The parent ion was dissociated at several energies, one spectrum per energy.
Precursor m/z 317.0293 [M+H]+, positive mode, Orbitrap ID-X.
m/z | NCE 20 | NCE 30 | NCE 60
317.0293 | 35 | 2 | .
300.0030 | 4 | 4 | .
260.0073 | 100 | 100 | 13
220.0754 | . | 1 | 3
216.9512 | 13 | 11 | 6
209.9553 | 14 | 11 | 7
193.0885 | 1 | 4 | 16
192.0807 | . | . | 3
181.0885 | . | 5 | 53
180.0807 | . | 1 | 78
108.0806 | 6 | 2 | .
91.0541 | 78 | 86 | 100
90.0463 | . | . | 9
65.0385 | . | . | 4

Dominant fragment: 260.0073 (C13H11BrN+) at low energy, 91.0541 (C7H7+) at high energy.
Assigned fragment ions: 260.0073 C13H11BrN+, 209.9553 C8H5BrNO+, 193.0885 C14H11N+, 181.0885 C13H11N+, 180.0807 C13H10N+, 91.0541 C7H7+. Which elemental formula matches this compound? C15H13BrN2O. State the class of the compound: Amino acids, peptides, and analogues. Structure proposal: c1cccc(C2NCC(=O)Nc3ccc(Br)cc32)c1.
